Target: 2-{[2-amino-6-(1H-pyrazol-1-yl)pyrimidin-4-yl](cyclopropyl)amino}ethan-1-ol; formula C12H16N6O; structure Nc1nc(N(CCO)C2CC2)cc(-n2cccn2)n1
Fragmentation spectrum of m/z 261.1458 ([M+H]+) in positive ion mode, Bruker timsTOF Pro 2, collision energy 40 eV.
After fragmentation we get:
strong (>30%): 93.046 135.068
medium (5-30%): 80.050 94.043 107.061 118.041 133.051 160.066 189.090 201.090 203.105 217.120
CCS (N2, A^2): 159.0
